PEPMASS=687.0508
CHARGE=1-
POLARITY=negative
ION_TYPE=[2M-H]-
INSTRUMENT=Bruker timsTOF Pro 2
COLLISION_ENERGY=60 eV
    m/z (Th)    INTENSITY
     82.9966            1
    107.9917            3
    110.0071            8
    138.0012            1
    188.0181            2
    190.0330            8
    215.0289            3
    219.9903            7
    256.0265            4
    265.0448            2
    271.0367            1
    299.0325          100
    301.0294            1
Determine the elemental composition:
C16H12N2O3S2
Q: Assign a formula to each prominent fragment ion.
299.0325 C15H11N2OS2-, 219.9903 C10H6NOS2-, 110.0071 C5H4NS-
Annotated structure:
N(C(=O)c1cccc(C(=O)O)n1)C(c1cccs1)c1cccs1
